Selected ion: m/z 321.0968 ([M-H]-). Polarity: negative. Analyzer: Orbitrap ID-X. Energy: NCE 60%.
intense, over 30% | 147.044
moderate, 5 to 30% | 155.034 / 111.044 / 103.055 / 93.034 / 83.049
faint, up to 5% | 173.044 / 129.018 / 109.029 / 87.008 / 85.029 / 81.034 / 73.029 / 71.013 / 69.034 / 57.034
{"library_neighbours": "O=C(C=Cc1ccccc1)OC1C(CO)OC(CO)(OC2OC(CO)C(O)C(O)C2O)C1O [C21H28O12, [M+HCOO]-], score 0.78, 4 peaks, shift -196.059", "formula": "C16H18O7", "smiles": "O=C(C=Cc1ccccc1)OC1CC(O)(C(=O)O)CC(O)C1O", "name": "5-O-Cinnamoylquinic acid"}
